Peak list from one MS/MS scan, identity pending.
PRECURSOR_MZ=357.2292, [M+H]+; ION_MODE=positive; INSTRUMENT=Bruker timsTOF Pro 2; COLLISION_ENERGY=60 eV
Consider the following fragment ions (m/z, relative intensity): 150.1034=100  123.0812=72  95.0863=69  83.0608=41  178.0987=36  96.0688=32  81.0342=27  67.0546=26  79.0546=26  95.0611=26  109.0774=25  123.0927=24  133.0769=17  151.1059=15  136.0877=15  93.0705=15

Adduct [M+H]+ -> M = 357.2292 - 1.0073 = 356.2219 Da
With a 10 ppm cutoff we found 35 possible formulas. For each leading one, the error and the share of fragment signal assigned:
C17H29FN4O3 -1.3 ppm, 97%
C20H28N4O2 +2.0 ppm, 97%
C18H33N2O3P -2.7 ppm, 97%
C13H25FN10O +6.3 ppm, 100%
Tied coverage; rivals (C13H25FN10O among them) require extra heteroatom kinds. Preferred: C20H28N4O2, +2.0 ppm, RDBE 9.
MS2 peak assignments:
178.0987 C9H12N3O+, loss of C11H17NO
150.1034 C8H12N3+, loss of C12H17NO2
123.0812 C8H11O+, loss of C12H18N4O
96.0688 C5H8N2+, loss of C15H21N2O2
95.0863 C7H11+, loss of C13H18N4O2
83.0608 C4H7N2+, loss of C16H22N2O2
81.0342 C5H5O+, loss of C15H24N4O
Structural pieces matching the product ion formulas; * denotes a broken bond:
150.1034 *C(c1nccn1C)N(*)C1CC1
123.0812 *C(=O)C=C1CCCCC1
96.0688 *C(*)c1nccn1C
95.0863 *C=C1CCCCC1
What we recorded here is 2-cyclohexylidene-N-[(2R,3R)-1-cyclopropyl-2-(1-methyl-1H-imidazol-2-yl)-6-oxopiperidin-3-yl]acetamide, with formula C20H28N4O2 and SMILES Cn1ccnc1C1C(NC(=O)C=C2CCCCC2)CCC(=O)N1C1CC1.
Stereochemical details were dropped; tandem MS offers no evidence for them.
